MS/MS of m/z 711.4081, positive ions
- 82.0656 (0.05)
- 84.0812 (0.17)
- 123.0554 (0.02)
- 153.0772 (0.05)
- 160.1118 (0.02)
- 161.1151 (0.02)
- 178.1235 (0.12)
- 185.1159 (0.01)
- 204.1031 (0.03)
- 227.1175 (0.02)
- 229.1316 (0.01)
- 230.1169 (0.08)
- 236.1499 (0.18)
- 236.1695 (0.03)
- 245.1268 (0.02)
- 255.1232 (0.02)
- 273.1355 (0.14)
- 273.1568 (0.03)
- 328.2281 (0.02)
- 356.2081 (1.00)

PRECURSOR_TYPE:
[2M+H]+
What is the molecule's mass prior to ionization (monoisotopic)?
355.2008
Molecular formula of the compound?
C19H25N5O2
Assigned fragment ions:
356.2081 C19H26N5O2+; 273.1355 C14H17N4O2+; 236.1499 C11H18N5O+; 204.1031 C12H14NO2+; 178.1235 C11H16NO+; 153.0772 C6H9N4O+; 84.0812 C5H10N+; 82.0656 C5H8N+
Calculate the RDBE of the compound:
10
Putative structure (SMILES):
CC1CN(C(=O)c2cn(C3CCNCC3)nn2)CC(c2ccccc2)O1
State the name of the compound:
2-methyl-6-phenyl-4-[1-(piperidin-4-yl)-1H-1,2,3-triazole-4-carbonyl]morpholine
Instrument:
Bruker timsTOF Pro 2
Energy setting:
40 eV
Collision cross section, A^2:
282.6
